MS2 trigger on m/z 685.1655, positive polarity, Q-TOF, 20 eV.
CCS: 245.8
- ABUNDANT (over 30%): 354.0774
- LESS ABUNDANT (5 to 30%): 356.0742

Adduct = [2M+Na]+
Neutral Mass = 331.0878
Formula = C17H17NO4S
Fragments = 354.0774 C17H17NNaO4S+
